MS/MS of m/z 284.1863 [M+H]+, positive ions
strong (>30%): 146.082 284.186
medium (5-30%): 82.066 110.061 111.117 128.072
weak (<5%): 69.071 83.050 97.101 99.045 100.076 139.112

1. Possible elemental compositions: C15H25NO4 (+2.3 ppm), C13H27F2NOS (+3.1 ppm), C15H26ClN3 (-8.8 ppm); 11 CHNOPSFCl formulas within 10 ppm
2. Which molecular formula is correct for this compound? C15H25NO4
3. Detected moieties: carboxylic acid, amide, alcohol, piperidine
4. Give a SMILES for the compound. O=C(CC1CCCCCC1)N1CCC(O)(C(=O)O)CC1
5. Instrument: Bruker timsTOF Pro 2
6. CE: 20/40/60 eV combined
7. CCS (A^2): 170.6
